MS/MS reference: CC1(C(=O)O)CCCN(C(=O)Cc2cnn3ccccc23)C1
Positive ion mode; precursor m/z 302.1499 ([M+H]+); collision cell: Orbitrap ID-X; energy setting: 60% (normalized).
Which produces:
LARGE, over 30%:
131.0599
MEDIUM, 5 to 30%:
98.0960 104.0490
SMALL, up to 5%:
70.0647 96.0440 132.0439 159.0548
